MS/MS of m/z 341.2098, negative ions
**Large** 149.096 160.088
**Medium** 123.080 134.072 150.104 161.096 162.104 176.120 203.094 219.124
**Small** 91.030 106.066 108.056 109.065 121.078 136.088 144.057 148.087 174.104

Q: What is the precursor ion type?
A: [M-H]-
Q: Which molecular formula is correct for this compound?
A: C18H26N6O
Q: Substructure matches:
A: amide; piperidine
Q: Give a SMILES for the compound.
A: CCc1nnc(C)cc1C(=O)N1CCCCC1c1n[nH]c(C(C)C)n1
Q: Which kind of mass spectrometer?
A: Bruker timsTOF Pro 2
Q: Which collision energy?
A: 60 eV
Q: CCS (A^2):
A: 185.5
